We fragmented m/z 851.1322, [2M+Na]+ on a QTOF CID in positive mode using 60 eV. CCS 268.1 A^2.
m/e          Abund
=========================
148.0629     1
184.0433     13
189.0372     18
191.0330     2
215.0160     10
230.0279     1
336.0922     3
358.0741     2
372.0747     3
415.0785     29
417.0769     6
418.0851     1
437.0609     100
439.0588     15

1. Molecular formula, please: C20H18N2O4S2
2. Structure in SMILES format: CS(=O)(=O)Nc1cccc(CNC(=O)c2cc3c(s2)-c2ccccc2OC3)c1
3. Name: N-[(3-methanesulfonamidophenyl)methyl]-4H-thieno[3,2-c]chromene-2-carboxamide
